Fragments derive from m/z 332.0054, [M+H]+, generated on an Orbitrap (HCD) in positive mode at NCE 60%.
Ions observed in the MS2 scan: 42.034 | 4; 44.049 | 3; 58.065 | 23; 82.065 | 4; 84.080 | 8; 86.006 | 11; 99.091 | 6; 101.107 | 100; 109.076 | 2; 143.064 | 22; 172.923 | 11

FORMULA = C11H14BrN3O2S
SMILES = CN1CCN(C(=S)NC(=O)c2ccc(Br)o2)CC1
NAME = 5-bromo-N-[(4-methyl-1-piperazinyl)carbothioyl]-2-furamide
